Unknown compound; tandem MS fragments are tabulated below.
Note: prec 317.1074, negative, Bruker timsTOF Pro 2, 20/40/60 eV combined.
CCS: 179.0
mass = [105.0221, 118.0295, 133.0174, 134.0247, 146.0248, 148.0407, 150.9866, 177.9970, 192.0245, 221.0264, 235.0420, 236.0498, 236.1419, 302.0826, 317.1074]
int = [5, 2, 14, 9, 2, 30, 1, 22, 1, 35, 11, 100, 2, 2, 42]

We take [M-H]-, so the intact neutral weighs 317.1074 + 1.0073 = 318.1147 Da.
Elemental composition C15H18N4O2S (-1.2 ppm, RDBE 9), picked from 58 formulas within 10 ppm.
MS2 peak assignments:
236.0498 C10H10N3O2S-, loss of C5H7N
235.0420 C10H9N3O2S-, loss of C5H8N
221.0264 C9H7N3O2S-, loss of C6H10N
Possible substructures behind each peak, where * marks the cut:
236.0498 *Sc1nnc(-c2ccc(OC)cc2OC)[nH]1
235.0420 *Sc1nnc(-c2ccc(OC)cc2OC)[nH]1
Hence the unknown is COc1ccc(-c2nnc(SC(C)CCC#N)[nH]2)c(OC)c1, corresponding to C15H18N4O2S.
